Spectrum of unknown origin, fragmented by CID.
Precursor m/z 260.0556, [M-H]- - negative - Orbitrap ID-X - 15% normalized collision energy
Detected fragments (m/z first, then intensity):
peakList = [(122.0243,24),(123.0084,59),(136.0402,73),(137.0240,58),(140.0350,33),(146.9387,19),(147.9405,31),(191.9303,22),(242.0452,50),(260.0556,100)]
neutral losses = H2O (water) to 242.0452
formula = C13H11NO5
rdbe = 9
groups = amide; ketone; phenol; alcohol; benzene ring; epoxide
smiles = O=C(NC1=CC(=O)C2OC2C1O)c1ccccc1O
name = (+)-DHMEQ
